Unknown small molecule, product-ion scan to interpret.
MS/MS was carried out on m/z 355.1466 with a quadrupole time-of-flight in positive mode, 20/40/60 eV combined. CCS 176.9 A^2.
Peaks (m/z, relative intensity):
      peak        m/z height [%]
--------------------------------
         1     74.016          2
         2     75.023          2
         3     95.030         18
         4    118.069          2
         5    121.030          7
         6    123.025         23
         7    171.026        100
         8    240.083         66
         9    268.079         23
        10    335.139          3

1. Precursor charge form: [M+H]+
2. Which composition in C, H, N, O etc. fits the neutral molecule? C17H20F2N2O4
3. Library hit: (1-{1-[2-(difluoromethoxy)benzoyl]pyrrolidine-2-carbonyl}azetidin-3-yl)methanol
4. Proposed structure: O=C(C1CCCN1C(=O)c1ccccc1OC(F)F)N1CC(CO)C1
